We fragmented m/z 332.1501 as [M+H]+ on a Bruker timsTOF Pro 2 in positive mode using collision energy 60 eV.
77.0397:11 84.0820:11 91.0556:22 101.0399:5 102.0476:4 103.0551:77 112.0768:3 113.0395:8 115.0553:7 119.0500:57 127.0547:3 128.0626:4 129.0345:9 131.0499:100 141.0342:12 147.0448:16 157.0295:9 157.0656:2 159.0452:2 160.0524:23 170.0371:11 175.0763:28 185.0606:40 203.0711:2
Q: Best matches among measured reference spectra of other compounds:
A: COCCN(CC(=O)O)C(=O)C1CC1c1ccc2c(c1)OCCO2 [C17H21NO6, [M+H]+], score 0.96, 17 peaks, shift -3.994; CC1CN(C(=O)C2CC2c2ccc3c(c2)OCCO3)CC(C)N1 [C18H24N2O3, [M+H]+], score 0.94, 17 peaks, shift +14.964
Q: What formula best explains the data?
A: C18H21NO5
Q: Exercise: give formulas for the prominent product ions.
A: 185.0606 C12H9O2+, 175.0763 C11H11O2+, 160.0524 C10H8O2+, 147.0448 C9H7O2+, 131.0499 C9H7O+, 119.0500 C8H7O+, 103.0551 C8H7+, 91.0556 C7H7+
Q: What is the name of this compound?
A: 1-[2-(2,3-dihydro-1,4-benzodioxin-6-yl)cyclopropanecarbonyl]piperidine-3-carboxylic acid
Q: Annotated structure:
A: O=C(O)C1CCCN(C(=O)C2CC2c2ccc3c(c2)OCCO3)C1
